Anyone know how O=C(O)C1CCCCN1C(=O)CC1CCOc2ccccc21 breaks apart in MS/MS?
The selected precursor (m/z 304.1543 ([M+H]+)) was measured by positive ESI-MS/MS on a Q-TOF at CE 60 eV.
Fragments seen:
    Peak m/z           RA
-------------------------
     77.0394         0.14
     79.0546         0.13
     84.0816         0.50
    103.0551         0.19
    105.0704         1.00
    115.0554         0.03
    131.0495         0.16
    133.0653         0.33
